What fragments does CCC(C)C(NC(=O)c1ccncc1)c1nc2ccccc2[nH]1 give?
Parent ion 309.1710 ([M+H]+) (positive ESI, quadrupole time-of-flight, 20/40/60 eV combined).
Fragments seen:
large (30-100%): [187.1239 [C12H15N2+], 309.1719 [C18H21N4O+], 132.0689 [C8H8N2+], 131.0613 [C8H7N2+]]
medium (5-30%): [145.0769 [C9H9N2+], 172.1000 [C11H12N2+], 119.0612 [C7H7N2+], 106.0295 [C6H4NO+], 171.0926 [C11H11N2+], 157.0766 [C10H9N2+], 158.0841 [C10H10N2+]]
